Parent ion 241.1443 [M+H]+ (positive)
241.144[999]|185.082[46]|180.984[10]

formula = C14H16N4
class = Organoheterocyclic compounds > Quinolines and derivatives > Imidazoquinolines
groups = benzene ring, pyridine, imidazole
smiles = CC(C)Cn1cnc2c(N)nc3ccccc3c21
name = Imiquimod
instrument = Orbitrap ID-X
collision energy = NCE 20%
